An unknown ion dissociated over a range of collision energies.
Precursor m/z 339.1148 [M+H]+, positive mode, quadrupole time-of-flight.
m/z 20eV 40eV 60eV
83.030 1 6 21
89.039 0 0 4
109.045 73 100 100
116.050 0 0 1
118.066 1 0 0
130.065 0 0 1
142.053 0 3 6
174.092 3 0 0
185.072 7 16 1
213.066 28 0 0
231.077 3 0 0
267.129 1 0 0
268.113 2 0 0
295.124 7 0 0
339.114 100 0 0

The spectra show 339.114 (C19H16FN2O3+) as the strongest signal at low energy, with 109.045 (C7H6F+) taking its place at high energy.
{"formula": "C19H15FN2O3", "smiles": "Cc1cc(=O)c(C(=O)OCc2cccc(F)c2)nn1-c1ccccc1"}
